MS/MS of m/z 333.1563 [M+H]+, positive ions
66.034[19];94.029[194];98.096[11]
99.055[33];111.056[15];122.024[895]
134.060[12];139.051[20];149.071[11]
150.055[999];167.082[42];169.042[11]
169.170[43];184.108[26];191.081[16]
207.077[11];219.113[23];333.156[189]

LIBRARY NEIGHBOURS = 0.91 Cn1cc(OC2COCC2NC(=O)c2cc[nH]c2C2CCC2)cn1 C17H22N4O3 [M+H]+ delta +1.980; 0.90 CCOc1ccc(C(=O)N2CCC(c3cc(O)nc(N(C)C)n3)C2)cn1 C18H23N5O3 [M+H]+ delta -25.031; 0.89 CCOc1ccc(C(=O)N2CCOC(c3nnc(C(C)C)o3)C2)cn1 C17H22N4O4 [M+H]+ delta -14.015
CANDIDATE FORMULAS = C8H22ClFN8O3 (+0.8 ppm), C16H20N4O4 (+1.7 ppm), C11H26FN2O6P (-6.7 ppm); 49 CHNOPSFCl formulas within 10 ppm
FORMULA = C16H20N4O4
SMILES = CCOc1ccc(C(=O)NC2COCC2Oc2cnn(C)c2)cn1
NAME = 6-ethoxy-N-[(3S,4S)-4-[(1-methyl-1H-pyrazol-4-yl)oxy]oxolan-3-yl]pyridine-3-carboxamide
INSTRUMENT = Bruker timsTOF Pro 2
COLLISION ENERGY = 20/40/60 eV combined
CCS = 182.2
